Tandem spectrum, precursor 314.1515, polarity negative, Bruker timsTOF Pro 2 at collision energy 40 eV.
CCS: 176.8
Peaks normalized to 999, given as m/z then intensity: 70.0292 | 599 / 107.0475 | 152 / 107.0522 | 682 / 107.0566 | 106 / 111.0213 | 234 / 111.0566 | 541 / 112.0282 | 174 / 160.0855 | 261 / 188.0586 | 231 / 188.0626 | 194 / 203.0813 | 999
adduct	[M-H]-
formula	C17H21N3O3
rdbe	9
groups	methoxy; urea; benzene ring
smiles	COc1cccc(C2(NC(=O)Nc3c(C)noc3C)CCC2)c1
